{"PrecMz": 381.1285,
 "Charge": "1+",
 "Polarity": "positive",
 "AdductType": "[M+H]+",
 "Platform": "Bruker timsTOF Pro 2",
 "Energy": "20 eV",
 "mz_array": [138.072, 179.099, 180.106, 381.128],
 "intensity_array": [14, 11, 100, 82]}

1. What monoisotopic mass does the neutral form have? 380.1206
2. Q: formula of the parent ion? C18H22FN2O4S+
3. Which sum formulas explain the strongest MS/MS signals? 179.099 C10H12FN2+; 138.072 C8H9FN+
4. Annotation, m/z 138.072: C8H9FN+
5. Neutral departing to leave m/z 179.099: C8H10O4S
6. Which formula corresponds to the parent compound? C18H21FN2O4S
7. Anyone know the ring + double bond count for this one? 9
8. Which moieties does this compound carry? methoxy, aniline nitrogen, sulfonamide, benzene ring, piperazine, aryl fluoride
9. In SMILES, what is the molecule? COc1ccc(OC)c(S(=O)(=O)N2CCN(c3ccc(F)cc3)CC2)c1
